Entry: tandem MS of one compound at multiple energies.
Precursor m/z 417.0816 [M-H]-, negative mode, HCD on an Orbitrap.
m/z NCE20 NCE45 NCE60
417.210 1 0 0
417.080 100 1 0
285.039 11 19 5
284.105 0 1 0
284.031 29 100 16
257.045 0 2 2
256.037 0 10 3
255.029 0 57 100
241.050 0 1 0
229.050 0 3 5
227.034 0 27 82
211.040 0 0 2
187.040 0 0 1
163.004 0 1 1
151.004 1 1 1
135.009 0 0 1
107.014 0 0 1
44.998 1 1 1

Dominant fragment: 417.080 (C20H17O10-) at low energy, 255.029 (C14H7O5-) at high energy.
fragments: 285.039 C15H9O6-; 284.031 C15H8O6-; 255.029 C14H7O5-
formula: C20H18O10
class: Phenylpropanoids and polyketides > Flavonoids > Flavonoid glycosides
smiles: OC1C(O)COC(Oc2c(-c3ccc(O)cc3)oc3cc(O)cc(O)c3c2=O)C1O
